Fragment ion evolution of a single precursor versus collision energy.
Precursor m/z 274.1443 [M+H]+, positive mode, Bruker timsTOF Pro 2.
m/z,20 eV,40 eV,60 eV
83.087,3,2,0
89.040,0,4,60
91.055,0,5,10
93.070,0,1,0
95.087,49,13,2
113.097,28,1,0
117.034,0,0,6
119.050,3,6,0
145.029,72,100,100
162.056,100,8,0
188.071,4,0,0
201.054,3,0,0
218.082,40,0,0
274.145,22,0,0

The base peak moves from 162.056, C9H8NO2+, at the lowest energy to 145.029, C9H5O2+, at the highest.
Q: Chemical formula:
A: C16H19NO3
Q: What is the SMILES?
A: CC1(C)CC(NC(=O)c2coc3ccccc23)CCO1
Q: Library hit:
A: N-(2,2-dimethyloxan-4-yl)-1-benzofuran-3-carboxamide
